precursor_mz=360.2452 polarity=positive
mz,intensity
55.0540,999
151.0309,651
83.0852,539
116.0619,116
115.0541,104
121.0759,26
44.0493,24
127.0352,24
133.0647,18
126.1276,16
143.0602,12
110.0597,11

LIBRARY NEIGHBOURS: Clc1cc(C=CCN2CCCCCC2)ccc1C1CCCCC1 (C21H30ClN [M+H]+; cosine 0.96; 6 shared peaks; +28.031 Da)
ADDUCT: [M+H]+
CANDIDATE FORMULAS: C23H34ClN (-0.2 ppm), C21H30FN3O (+1.8 ppm), C20H35ClFNO (-3.3 ppm), C15H32F3N3O3 (-4.6 ppm); 12 CHNOPSFCl formulas within 5 ppm
FORMULA: C23H34ClN
PRECURSOR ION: C23H35ClN+
FRAGMENTS: 151.0309 C9H8Cl+, 83.0852 C6H11+, 55.0540 C4H7+
SMILES: CCN(CC=Cc1ccc(C2CCCCC2)c(Cl)c1)C1CCCCC1
INSTRUMENT: Orbitrap ID-X
COLLISION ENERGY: 60% (normalized)
